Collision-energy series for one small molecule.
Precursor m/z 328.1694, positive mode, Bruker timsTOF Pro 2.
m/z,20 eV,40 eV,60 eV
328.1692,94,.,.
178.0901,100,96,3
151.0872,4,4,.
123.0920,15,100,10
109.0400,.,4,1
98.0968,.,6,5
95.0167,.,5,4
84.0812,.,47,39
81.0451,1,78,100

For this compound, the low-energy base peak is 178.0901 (C7H16NO2S+) and the high-energy base peak is 81.0451 (C4H5N2+).
1. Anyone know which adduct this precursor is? [M+H]+
2. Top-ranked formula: C15H25N3O3S
3. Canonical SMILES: C1CCCC(CS(C)(=O)=O)N1C(=O)Cc1ccn(C(C)C)n1
